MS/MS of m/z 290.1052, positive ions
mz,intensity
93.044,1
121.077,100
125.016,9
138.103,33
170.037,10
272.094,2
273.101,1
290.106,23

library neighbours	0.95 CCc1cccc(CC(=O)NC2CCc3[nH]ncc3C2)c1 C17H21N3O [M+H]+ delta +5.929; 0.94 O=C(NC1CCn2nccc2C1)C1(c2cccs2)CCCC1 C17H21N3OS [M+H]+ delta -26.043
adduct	[M+H]+
neutral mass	289.0982
candidate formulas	C15H16ClN3O (-0.9 ppm), C7H20ClN5O3S (+1.3 ppm), C10H16ClF4N3 (+3.6 ppm), C8H12F5N5O (+6.0 ppm); 33 CHNOPSFCl formulas within 10 ppm
formula	C15H16ClN3O
fragments	170.037 C8H9ClNO+; 138.103 C7H12N3+; 125.016 C7H6Cl+; 121.077 C7H9N2+
diagnostic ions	125.016 = chlorobenzyl
smiles	Cc1nccnc1C(C)NC(=O)Cc1ccc(Cl)cc1
instrument	Bruker timsTOF Pro 2
collision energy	20 eV
ccs	169.7
